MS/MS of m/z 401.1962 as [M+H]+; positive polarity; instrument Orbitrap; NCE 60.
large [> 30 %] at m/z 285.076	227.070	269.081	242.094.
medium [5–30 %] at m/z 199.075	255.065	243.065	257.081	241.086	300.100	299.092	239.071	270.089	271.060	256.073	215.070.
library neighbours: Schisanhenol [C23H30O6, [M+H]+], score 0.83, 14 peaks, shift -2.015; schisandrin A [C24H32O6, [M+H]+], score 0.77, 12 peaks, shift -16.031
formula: C23H28O6
fragments: 300.100 C17H16O5+, 285.076 C16H13O5+, 269.081 C16H13O4+, 257.081 C15H13O4+, 255.065 C15H11O4+, 242.094 C15H14O3+, 241.086 C15H13O3+, 199.075 C13H11O2+
class: Hydrolyzable tannins
smiles: COc1cc2c(c(OC)c1OC)-c1c(cc3c(c1OC)OCO3)CC(C)C(C)C2
name: Schisandrin B
main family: Schisandraceae
